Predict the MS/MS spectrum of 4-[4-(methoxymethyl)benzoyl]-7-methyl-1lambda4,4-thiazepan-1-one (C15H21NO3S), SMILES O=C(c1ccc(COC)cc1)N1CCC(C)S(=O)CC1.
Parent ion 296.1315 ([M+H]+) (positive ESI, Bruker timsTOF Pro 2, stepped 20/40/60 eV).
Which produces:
m/z 89.0395,0.41 121.0656,0.02 130.0698,0.05 149.0605,1.00 220.1341,0.02 296.1327,0.10.
